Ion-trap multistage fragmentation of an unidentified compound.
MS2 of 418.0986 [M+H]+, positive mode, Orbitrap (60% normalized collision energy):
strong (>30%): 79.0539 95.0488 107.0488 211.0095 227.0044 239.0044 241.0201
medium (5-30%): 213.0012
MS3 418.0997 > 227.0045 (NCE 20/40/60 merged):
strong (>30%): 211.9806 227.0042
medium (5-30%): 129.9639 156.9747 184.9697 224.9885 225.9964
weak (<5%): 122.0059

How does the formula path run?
C20H21ClN3O3S+ -(C11H13NO2)-> C9H8ClN2OS+
Formula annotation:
C20H20ClN3O3S
Candidate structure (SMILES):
c1cc(OC)c2nc(N3CCN(C(=O)COc4ccccc4)CC3)sc2c1Cl
